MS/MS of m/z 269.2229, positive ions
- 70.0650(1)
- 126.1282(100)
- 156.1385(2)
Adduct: [M+H]+
Candidate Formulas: C15H28N2O2 (+2.0 ppm), C8H25FN8O (+7.8 ppm)
Formula: C15H28N2O2
Smiles: CC(C)(C(=O)N1CCC(CCO)C1)N1CCCCC1
Instrument: Bruker timsTOF Pro 2
Collision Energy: 40 eV
Ccs: 165.1
